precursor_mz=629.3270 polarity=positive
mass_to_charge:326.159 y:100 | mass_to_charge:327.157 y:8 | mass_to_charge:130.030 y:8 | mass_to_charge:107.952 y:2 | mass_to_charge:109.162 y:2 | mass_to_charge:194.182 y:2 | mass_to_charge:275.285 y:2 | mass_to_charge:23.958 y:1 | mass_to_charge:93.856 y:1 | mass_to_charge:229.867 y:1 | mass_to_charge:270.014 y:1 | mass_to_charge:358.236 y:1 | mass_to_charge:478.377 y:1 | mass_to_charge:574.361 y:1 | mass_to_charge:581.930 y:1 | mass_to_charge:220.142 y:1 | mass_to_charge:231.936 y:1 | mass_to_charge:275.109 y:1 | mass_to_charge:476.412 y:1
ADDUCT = [2M+Na]+
FORMULA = C15H21N5O2
FRAGMENTS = 326.159 C15H21N5NaO2+, 130.030 C8H4NO+
RDBE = 8
GROUPS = amide; pyrazole
SMILES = Cc1nnc(CC2CCC(NC(=O)c3c(C)cnn3C)C2)o1
NAME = 1,4-dimethyl-N-[(1S,3R)-3-[(5-methyl-1,3,4-oxadiazol-2-yl)methyl]cyclopentyl]-1H-pyrazole-5-carboxamide
INSTRUMENT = Bruker timsTOF Pro 2
COLLISION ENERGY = 60 eV
CCS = 236.2
